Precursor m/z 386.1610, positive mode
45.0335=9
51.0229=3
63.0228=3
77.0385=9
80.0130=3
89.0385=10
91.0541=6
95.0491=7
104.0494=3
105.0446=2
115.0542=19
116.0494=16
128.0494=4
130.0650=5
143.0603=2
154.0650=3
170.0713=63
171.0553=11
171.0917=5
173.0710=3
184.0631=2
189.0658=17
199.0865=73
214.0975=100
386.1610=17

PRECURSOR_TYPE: [M+H]+. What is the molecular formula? C22H19N5O2. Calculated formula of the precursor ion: C22H20N5O2+. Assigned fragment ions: 214.0975 C12H12N3O+; 199.0865 C12H11N2O+; 171.0553 C10H7N2O+; 170.0713 C10H8N3+; 77.0385 C6H5+. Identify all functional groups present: amide, benzene ring, pyrazole. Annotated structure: O=C(NCCn1nc(-c2ccccc2)ccc1=O)c1cc(-c2ccccc2)n[nH]1. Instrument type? Orbitrap ID-X, MSn scans merged into one pseudo-MS2. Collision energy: stepped or merged NCE 20/30/40/60.
